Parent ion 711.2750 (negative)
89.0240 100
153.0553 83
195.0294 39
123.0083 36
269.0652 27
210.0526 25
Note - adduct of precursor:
[M+HCOO]-
Monoisotopic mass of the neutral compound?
666.2789
State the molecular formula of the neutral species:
C35H42N2O11
For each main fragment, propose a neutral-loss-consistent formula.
269.0652 C12H13O7-, 210.0526 C10H10O5-, 195.0294 C9H7O5-, 153.0553 C8H9O3-, 89.0240 C3H5O3-
Calc. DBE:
16
Structural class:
Alkaloids and derivatives > Yohimbine alkaloids
Which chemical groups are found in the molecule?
ester; methoxy; tertiary amine; benzene ring; indole; piperidine
Resolved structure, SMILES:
CCOC(=O)Oc1c(OC)cc(C(=O)OC2CC3CN4CCc5c([nH]c6cc(OC)ccc56)C4CC3C(C(=O)OC)C2OC)cc1OC
Substance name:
syrosingopine
MS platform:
Orbitrap ID-X
Energy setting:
NCE 60%
